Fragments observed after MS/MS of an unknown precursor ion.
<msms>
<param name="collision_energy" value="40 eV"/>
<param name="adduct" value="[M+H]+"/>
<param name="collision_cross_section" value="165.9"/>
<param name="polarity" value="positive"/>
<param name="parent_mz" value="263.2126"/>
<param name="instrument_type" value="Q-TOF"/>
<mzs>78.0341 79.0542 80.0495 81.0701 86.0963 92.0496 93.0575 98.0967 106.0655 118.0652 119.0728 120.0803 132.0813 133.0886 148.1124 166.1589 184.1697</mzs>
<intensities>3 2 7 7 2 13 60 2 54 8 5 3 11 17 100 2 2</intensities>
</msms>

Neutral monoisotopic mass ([M+H]+): 263.2126 - 1.0073 = 262.2053 Da
Got 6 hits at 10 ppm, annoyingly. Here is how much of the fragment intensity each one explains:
C13H27FN2O2 -1.3 ppm, 2%
C16H26N2O +3.1 ppm, 100%
C9H23FN8 +9.0 ppm, 65%
C13H30N2OS -9.8 ppm, 2%
The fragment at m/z 166.1589 argues against C9H23FN8, since only C16H26N2O gives a fit, namely C11H20N+.
Assigned: C16H26N2O; ppm error +3.1; rings + double bonds 5.
Fragment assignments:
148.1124 C10H14N+, loss of C6H13NO
133.0886 C9H11N+, loss of C7H16NO
106.0655 C7H8N+, loss of C9H19NO
93.0575 C6H7N+, loss of C10H20NO
92.0496 C6H6N+, loss of C10H21NO
Cleavage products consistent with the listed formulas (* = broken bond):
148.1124 *C(CC(C)C)c1ccccn1
106.0655 *CC(*)c1ccccn1
93.0575 *C(*)c1ccccn1
92.0496 *C(*)c1ccccn1
Everything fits CC(C)CC(NCC1CCCC1O)c1ccccn1, a C16H26N2O molecule.
